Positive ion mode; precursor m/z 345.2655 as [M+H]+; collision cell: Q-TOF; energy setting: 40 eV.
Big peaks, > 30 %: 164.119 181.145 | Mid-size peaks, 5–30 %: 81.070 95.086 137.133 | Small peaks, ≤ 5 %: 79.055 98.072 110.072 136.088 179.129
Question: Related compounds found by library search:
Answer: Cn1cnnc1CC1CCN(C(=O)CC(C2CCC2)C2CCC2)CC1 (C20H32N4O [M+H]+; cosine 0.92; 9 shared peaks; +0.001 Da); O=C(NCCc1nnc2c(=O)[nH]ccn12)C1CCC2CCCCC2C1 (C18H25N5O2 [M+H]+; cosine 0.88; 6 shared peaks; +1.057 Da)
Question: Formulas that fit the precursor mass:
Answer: C20H32N4O (+1.8 ppm), C18H37N2O2P (-3.0 ppm), C19H37ClN2O (-3.5 ppm), C17H36N4OS (-8.0 ppm); 11 CHNOPSFCl formulas within 10 ppm
Question: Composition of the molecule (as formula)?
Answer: C20H32N4O
Question: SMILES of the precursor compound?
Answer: C1CCC2CC(C(=O)N3CCC(Cc4nncn4C)CC3)CCC2C1
